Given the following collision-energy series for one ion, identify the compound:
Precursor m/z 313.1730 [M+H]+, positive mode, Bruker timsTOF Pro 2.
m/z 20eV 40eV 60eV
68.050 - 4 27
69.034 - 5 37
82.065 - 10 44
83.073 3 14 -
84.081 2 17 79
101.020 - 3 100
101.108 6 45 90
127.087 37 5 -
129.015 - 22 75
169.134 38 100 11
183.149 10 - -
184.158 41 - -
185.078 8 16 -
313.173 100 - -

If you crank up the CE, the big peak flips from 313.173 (C16H23F2N2O2+) to 101.020 (C5H3F2+).
{"formula": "C16H22F2N2O2", "smiles": "CC(C)C(Oc1ccc(F)cc1F)C(=O)N1CCC(CN)C1", "name": "1-[3-(aminomethyl)pyrrolidin-1-yl]-2-(2,4-difluorophenoxy)-3-methylbutan-1-one"}
